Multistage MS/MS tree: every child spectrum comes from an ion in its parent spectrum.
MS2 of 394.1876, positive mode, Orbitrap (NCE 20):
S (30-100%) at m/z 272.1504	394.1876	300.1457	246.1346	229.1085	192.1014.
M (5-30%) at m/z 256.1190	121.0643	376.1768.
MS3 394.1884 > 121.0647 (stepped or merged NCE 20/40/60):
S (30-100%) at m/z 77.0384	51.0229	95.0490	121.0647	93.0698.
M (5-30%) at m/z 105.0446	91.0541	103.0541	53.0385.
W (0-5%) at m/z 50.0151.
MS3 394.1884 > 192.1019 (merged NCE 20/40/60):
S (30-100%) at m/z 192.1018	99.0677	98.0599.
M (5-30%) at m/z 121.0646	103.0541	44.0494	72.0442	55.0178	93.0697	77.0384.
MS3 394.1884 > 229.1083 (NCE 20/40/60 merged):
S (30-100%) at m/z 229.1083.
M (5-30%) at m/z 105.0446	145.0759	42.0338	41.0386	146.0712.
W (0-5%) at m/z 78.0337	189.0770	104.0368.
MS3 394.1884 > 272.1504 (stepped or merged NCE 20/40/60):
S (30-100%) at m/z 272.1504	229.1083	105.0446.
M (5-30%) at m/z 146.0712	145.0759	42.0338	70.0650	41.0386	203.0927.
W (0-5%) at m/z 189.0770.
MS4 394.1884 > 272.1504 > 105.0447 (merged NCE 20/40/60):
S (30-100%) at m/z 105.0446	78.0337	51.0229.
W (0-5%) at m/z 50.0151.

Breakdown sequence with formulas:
C21H24N5O3+ -(C13H15N5O2)-> C8H9O+
C21H24N5O3+ -(C10H10N4O)-> C11H14NO2+
C21H24N5O3+ -(C9H11NO2)-> C12H13N4O+
C21H24N5O3+ -(C7H6O2)-> C14H18N5O+
Q: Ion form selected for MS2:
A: [M+H]+
Q: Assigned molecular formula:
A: C21H23N5O3
Q: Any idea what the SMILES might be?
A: CC(Oc1ccccc1)C(=O)NCCn1nc(-c2cccnc2)n(C2CC2)c1=O
